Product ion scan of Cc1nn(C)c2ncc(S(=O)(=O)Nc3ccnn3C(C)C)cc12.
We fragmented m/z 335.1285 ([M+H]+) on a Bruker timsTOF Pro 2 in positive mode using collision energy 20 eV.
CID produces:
≤ 5 %	147.0797
5–30 %	335.1294 [C14H19N6O2S+] 227.1043 295.0802 210.0338 [C8H8N3O2S+] 148.0872 [C8H10N3+]
> 30 %	293.0823 [C11H13N6O2S+]
